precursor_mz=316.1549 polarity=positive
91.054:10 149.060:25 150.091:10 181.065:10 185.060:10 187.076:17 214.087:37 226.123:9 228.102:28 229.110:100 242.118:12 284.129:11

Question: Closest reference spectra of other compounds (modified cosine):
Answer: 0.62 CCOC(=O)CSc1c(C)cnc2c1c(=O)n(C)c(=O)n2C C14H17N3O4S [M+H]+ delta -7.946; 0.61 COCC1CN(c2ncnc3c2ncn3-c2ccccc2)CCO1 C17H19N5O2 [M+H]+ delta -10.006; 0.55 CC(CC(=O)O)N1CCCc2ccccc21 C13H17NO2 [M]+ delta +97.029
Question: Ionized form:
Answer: [M+H]+
Question: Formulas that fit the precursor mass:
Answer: C10H23ClFN5O3 (+0.9 ppm), C18H21NO4 (+1.8 ppm), C15H22FNO5 (-1.8 ppm), C19H17N5 (-2.4 ppm); 16 CHNOPSFCl formulas within 5 ppm
Question: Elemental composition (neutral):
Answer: C18H21NO4
Question: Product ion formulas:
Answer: 229.110 C14H15NO2+, 228.102 C14H14NO2+, 214.087 C13H12NO2+
Question: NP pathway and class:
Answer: Alkaloids > Tyrosine alkaloids > Cephalotaxus alkaloids
Question: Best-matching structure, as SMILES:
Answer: C1CCN2CCc3cc4c(cc3C3C(O)C(OC)=CC132)OCO4
Question: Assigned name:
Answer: Cephalotaxine
Question: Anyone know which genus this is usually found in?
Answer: Cephalotaxus
Question: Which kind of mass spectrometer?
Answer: Orbitrap ID-X
Question: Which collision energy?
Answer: NCE 60%
